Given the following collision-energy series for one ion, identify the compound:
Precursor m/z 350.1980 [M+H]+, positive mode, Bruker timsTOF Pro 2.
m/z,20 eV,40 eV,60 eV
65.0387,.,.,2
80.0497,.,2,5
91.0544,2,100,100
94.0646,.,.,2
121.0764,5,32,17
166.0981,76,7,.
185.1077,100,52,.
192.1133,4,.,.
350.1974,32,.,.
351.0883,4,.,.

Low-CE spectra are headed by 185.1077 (C12H13N2+); high-CE spectra are headed by 91.0544 (C7H7+).
Annotate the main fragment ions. 185.1077 C12H13N2+; 166.0981 C8H12N3O+; 121.0764 C7H9N2+; 91.0544 C7H7+. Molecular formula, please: C20H23N5O. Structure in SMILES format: CC(NC(=O)N(C)Cc1ccncc1)c1cnn(Cc2ccccc2)c1.
